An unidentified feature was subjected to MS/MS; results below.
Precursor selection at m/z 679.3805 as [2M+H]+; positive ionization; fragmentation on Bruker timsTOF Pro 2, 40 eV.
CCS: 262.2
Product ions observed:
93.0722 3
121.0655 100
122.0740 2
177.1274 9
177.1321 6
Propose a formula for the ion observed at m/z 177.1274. C12H17O+
Molecular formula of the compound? C18H29NO3S
Putative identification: 4-[({1-[4-(tert-butoxy)phenyl]ethyl}amino)methyl]-1lambda6-thiane-1,1-dione
Enter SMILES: CC(NCC1CCS(=O)(=O)CC1)c1ccc(OC(C)(C)C)cc1
